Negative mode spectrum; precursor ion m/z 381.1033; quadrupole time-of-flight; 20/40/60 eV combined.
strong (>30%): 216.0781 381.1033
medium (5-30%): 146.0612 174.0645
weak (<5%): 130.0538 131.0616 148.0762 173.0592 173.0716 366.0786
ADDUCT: [M-H]-
NEUTRAL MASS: 382.1100
PRECURSOR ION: C19H17N4O3S-
FRAGMENTS: 366.0786 C18H14N4O3S-; 146.0612 C9H8NO-
NEUTRAL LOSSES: CH3 (a methyl radical) to 366.0786
FORMULA: C19H18N4O3S
RDBE: 13
GROUPS: amide, methoxy, benzene ring
NAME: 5-acetamido-N-[3-(4-methoxyphenyl)-1,2,4-thiadiazol-5-yl]-2-methylbenzamide
SMILES: COc1ccc(-c2nsc(NC(=O)c3cc(NC(C)=O)ccc3C)n2)cc1
